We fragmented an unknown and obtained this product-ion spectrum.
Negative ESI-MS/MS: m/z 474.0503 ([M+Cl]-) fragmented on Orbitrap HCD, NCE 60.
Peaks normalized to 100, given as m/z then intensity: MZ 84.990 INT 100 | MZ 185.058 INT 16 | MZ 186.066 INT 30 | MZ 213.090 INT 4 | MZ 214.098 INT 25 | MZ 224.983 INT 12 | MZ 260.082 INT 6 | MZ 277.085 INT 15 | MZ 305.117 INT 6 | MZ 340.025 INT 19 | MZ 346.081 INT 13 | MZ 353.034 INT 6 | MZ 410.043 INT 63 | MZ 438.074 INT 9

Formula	C19H16F3N3O4S
Smiles	CCOc1ccc(-c2cccc(NS(=O)(=O)c3ccc(OC(F)(F)F)cc3)c2)nn1
